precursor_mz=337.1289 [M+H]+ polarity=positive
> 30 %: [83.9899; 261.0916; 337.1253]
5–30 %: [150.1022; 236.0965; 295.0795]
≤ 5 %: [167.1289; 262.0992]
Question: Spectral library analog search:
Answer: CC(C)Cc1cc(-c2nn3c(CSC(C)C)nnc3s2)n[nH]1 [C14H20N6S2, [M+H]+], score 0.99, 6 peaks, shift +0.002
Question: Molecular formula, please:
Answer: C18H16N4O3
Question: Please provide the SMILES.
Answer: c1cnc(N2CCCC2)cc1-c1noc(-c2ccc3c(c2)OCO3)n1
Question: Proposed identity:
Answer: 4-[5-(2H-1,3-BENZODIOXOL-5-YL)-1,2,4-OXADIAZOL-3-YL]-2-(PYRROLIDIN-1-YL)PYRIDINE
Question: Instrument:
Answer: Orbitrap ID-X
Question: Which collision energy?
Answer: NCE 30
